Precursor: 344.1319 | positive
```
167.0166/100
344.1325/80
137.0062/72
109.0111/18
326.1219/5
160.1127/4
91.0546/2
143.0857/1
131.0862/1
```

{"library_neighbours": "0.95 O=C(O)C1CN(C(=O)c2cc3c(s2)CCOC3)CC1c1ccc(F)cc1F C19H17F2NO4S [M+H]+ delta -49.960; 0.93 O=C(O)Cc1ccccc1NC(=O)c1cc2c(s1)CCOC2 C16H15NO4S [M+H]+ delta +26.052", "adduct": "[M+H]+", "candidate_formulas": "C19H21NO3S (+1.2 ppm), C11H17N7O6 (+1.7 ppm), C14H28Cl2NO2P (+3.4 ppm), C14H21F4NO2S (+5.0 ppm), C15H21NO8 (-6.1 ppm); 64 CHNOPSFCl formulas within 10 ppm", "formula": "C19H21NO3S", "precursor_ion": "C19H22NO3S+", "smiles": "O=C(c1cc2c(s1)CCOC2)N1CCC(CO)(c2ccccc2)C1", "instrument": "Bruker timsTOF Pro 2", "collision_energy": "stepped 20/40/60 eV", "ccs": "181.9"}
